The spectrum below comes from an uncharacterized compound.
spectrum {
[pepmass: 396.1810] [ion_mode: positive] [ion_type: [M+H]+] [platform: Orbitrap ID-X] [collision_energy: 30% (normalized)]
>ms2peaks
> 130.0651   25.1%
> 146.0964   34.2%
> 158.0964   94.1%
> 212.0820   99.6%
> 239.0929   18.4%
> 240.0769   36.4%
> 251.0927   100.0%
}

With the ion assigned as [M+H]+, the free molecule has mass 396.1810 - 1.0073 = 395.1737.
Filtering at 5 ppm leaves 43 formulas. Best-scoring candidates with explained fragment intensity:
C20H26FNO6 -1.8 ppm, 67%
C24H21N5O -2.2 ppm, 91%
C16H23ClFN9 -3.0 ppm, 91%
C21H30FNOS2 -4.0 ppm, 67%
C18H25F4NO4 +4.4 ppm, 71%
Result: C24H21N5O (-2.2 ppm, RDBE 17). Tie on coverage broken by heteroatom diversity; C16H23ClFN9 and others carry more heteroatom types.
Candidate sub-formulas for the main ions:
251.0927 C14H11N4O+, loss of C10H11N
212.0820 C12H10N3O+, loss of C12H12N2
158.0964 C11H12N+, loss of C13H10N4O
146.0964 C10H12N+, loss of C14H10N4O
130.0651 C9H8N+, loss of C15H14N4O
Observed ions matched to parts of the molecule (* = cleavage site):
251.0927 *CN(*)C(=O)c1cc(-c2cnc3[nH]ccc3c2)ccn1
158.0964 *CC1(C(*)c2cccnc2)CCC1
146.0964 *C(c1cccnc1)C1(*)CCC1
Match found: C24H21N5O / O=C(c1cc(-c2cnc3[nH]ccc3c2)ccn1)N1CC2(CCC2)C1c1cccnc1
